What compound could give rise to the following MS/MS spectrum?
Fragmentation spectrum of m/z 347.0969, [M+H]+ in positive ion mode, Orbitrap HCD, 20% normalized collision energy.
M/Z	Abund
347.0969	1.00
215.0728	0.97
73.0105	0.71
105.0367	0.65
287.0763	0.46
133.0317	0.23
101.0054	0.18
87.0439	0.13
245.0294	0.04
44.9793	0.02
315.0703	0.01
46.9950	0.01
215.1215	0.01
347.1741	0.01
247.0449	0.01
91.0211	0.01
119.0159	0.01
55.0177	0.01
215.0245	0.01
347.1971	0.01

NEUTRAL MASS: 346.0900
PRECURSOR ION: C16H16FN4O2S+
FRAGMENTS: 287.0763 C14H12FN4S+, 215.0728 C11H8FN4+, 133.0317 C5H9O2S+, 105.0367 C4H9OS+, 73.0105 C3H5S+
FORMULA: C16H15FN4O2S
RDBE: 11
GROUPS: ester, methoxy, thioether, benzene ring, aryl fluoride
SMILES: CCC(Sc1ccc2nnc(-c3cccc(F)c3)n2n1)C(=O)OC
